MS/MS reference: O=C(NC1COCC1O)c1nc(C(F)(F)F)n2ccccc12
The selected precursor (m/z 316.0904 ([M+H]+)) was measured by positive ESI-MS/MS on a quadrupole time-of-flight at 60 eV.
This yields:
strong (>30%): 90.0344 185.0328 [C8H4F3N2+] 213.0276 [C9H4F3N2O+]
medium (5-30%): 78.0347 133.0266 135.0359 158.0216 165.0265
Collision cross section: 164.3
